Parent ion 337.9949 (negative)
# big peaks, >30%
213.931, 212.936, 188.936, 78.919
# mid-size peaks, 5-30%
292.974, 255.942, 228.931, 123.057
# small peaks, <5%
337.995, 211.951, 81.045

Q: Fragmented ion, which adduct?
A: [M-H]-
Q: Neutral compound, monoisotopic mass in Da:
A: 339.0019
Q: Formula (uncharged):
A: C13H11BrFN3O2
Q: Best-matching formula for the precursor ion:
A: C13H10BrFN3O2-
Q: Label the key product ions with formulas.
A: 213.931 C7H2BrFNO-, 212.936 C8H3BrFO-, 188.936 C6H3BrFO-
Q: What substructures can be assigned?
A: amide, benzene ring, pyrazole, aryl fluoride, aryl bromide
Q: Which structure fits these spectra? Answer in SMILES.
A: Cn1nccc1C(=O)NC1COc2cc(F)c(Br)cc21
Q: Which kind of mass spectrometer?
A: Bruker timsTOF Pro 2
Q: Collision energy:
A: 40 eV
Q: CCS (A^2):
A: 165.8
